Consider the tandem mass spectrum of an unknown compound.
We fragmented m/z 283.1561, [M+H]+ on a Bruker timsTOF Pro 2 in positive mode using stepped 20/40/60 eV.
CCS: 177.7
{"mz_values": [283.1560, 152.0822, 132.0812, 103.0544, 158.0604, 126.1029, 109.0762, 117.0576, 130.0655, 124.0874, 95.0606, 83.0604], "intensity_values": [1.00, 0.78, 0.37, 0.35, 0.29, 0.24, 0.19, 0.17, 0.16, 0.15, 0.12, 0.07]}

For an [M+H]+ ion, the uncharged species has mass 283.1561 - 1.0073 = 282.1488 Da.
Q: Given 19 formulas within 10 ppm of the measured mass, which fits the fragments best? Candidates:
C13H19FN4O2 -1.3 ppm, 90%
C16H18N4O +2.7 ppm, 100%
C9H15FN10 +8.2 ppm, 63%
C13H22N4OS -9.2 ppm, 90%
Preferred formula C16H18N4O -- +2.7 ppm, RDBE 10, strongest fragment support.
The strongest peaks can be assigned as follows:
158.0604 C10H8NO+, loss of C6H11N3
152.0822 C7H10N3O+, loss of C9H9N
132.0812 C9H10N+, loss of C7H9N3O
130.0655 C9H8N+, loss of C7H11N3O
126.1029 C6H12N3+, loss of C10H7NO
124.0874 C6H10N3+, loss of C10H9NO
117.0576 C8H7N+, loss of C8H12N3O
109.0762 C6H9N2+, loss of C10H10N2O
95.0606 C5H7N2+, loss of C11H12N2O
The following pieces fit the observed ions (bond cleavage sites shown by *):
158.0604 *C(=O)c1cc2cc(C)ccc2[nH]1
152.0822 *C(=O)Nc1c(C)nn(C)c1C
132.0812 *c1cc2cc(C)ccc2[nH]1
130.0655 *c1cc2cc(C)ccc2[nH]1
Here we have 5-methyl-N-(1,3,5-trimethyl-1H-pyrazol-4-yl)-1H-indole-2-carboxamide, C16H18N4O, whose SMILES is Cc1ccc2[nH]c(C(=O)Nc3c(C)nn(C)c3C)cc2c1.
